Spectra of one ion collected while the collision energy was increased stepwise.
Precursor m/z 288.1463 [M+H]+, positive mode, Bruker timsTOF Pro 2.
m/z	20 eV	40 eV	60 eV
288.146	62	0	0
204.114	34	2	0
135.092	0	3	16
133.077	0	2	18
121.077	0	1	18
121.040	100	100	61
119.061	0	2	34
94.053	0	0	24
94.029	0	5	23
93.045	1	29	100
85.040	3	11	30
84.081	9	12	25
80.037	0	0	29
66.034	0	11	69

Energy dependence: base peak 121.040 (C6H5N2O+) at low CE -> 93.045 (C5H5N2+) at high CE.
Major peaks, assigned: 204.114 C11H14N3O+; 135.092 C8H11N2+; 133.077 C8H9N2+; 121.077 C7H9N2+; 121.040 C6H5N2O+; 119.061 C7H7N2+; 94.053 C5H6N2+; 94.029 C5H4NO+. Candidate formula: C14H17N5O2. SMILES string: Cc1ncncc1C(=O)NC1CCCC1Oc1cn[nH]c1.
